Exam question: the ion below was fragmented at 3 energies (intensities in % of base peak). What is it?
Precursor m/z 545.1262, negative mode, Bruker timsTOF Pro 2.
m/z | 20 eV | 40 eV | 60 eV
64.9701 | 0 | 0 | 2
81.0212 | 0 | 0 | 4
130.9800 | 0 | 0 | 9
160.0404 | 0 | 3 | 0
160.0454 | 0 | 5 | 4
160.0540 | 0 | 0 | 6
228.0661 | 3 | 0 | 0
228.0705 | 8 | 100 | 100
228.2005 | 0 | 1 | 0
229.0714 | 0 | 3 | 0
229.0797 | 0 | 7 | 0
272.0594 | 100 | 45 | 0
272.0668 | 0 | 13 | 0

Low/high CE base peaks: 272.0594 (C11H14NO5S-) / 228.0705 (C10H14NO3S-).
ADDUCT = [2M-H]-
FRAGMENTS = 272.0594 C11H14NO5S-; 228.0705 C10H14NO3S-
FORMULA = C11H15NO5S
SMILES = CC1CC(C(=O)O)CN(S(=O)(=O)c2ccoc2)C1
